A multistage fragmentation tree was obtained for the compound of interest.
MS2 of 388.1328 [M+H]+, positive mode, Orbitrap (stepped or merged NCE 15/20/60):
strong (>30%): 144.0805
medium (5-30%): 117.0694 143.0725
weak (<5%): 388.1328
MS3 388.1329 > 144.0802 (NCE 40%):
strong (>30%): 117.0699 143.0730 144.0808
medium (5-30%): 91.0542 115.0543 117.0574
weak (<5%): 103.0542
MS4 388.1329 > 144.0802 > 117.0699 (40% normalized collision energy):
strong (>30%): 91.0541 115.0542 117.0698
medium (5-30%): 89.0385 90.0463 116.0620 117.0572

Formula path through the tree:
C19H22N3O4S+ -(C9H12N2O4S)-> C10H10N+ -(CHN)-> C9H9+
formula: C19H21N3O4S
smiles: COc1ccc(S(=O)(=O)NCCc2c[nH]c3ccccc23)cc1NC(C)=O
